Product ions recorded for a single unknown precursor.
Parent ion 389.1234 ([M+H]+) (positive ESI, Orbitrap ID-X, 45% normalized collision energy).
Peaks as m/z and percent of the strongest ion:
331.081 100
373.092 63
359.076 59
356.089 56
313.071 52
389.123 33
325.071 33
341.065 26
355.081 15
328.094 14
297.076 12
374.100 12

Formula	C20H20O8
Groups	phenol, methoxy, benzene ring
Smiles	COc1ccc(-c2oc3cc(OC)c(OC)c(O)c3c(=O)c2OC)cc1OC
Name	Artemetin
Reported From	Artemisia annua, Achillea collina, Vitex rotundifolia, Vitex negundo and 54 more
